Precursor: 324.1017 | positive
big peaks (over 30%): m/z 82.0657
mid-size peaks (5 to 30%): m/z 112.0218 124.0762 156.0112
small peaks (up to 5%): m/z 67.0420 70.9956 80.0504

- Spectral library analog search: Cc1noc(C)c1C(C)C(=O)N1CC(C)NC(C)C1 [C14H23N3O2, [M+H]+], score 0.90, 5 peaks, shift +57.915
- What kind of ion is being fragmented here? [M+H]+
- State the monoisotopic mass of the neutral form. 323.0940
- Formula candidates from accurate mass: C14H17N3O4S (+1.4 ppm), C13H19ClFNO5 (+2.6 ppm), C9H17F4N3O3S (+5.4 ppm), C9H15F2N7O2S (-9.8 ppm); 63 CHNOPSFCl formulas within 10 ppm
- What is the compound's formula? C14H17N3O4S
- Does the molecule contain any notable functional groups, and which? carboxylic acid, amide, thiazole
- Write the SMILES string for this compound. Cc1noc(C)c1C(C)C(=O)NC(C)c1ncc(C(=O)O)s1
- Instrument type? Bruker timsTOF Pro 2
- Collision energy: 60 eV
- Collision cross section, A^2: 246.5
